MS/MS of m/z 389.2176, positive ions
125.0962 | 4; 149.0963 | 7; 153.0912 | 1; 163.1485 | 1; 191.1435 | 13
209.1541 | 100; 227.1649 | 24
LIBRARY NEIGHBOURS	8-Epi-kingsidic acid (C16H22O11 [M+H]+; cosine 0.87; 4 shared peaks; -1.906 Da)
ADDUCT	[M+H]+
NEUTRAL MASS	388.2097
CANDIDATE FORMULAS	C10H26F2N10O4 (-0.9 ppm), C19H32O8 (+1.6 ppm), C15H31F3N4O2S (-4.3 ppm); 34 CHNOPSFCl formulas within 5 ppm
FORMULA	C19H32O8
FRAGMENTS	227.1649 C13H23O3+; 209.1541 C13H21O2+; 191.1435 C13H19O+
CLASS	Fatty Acyls / Fatty acyl glycosides
NP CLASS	Terpenoids > Apocarotenoids > Apocarotenoids(ε-)
SMILES	CC1=CC(=O)CC(C)(C)C1(O)CCC(C)OC1OC(CO)C(O)C(O)C1O
NAME	icariside B5
REPORTED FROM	Sarcandra glabra, Camellia sinensis
INSTRUMENT	Orbitrap ID-X
COLLISION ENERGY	NCE 15
